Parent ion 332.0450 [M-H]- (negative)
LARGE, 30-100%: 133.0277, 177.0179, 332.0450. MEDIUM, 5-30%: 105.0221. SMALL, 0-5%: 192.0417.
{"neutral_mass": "333.0516", "formula": "C15H12ClN3O4", "rdbe": "11", "smiles": "c1cc2n[nH]c(=O)n2cc1C(=O)OCc1cc(OC)ccc1Cl", "name": "(2-chloro-5-methoxyphenyl)methyl 3-oxo-2H,3H-[1,2,4]triazolo[4,3-a]pyridine-6-carboxylate", "instrument": "Bruker timsTOF Pro 2", "collision_energy": "stepped 20/40/60 eV", "ccs": "175.3"}
